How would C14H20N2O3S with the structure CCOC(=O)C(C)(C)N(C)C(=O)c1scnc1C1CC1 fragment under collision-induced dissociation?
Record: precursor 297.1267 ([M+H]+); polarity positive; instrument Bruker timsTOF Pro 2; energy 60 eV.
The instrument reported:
major (>30%): 97.0109
moderate (5-30%): 72.0811 [C4H10N+]	80.0499 [C5H6N+]	98.0081 [C4H4NS+]	124.0219 [C6H6NS+]	126.0017 [C5H4NOS+]	152.0171 [C7H6NOS+]
minor (<5%): 70.9950	99.0260	100.1121 [C6H14N+]	116.0707 [C5H10NO2+]	126.0381 [C6H8NS+]
